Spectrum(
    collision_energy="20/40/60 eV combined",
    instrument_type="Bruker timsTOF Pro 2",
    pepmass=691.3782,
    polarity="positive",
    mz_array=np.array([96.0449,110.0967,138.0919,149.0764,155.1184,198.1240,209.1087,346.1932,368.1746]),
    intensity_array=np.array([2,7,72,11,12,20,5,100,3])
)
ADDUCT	[2M+H]+
FORMULA	C19H24FN3O2
SMILES	O=C1CC(NC(=O)NC2(c3cccc(F)c3)CCC2)CN1C1CC1C
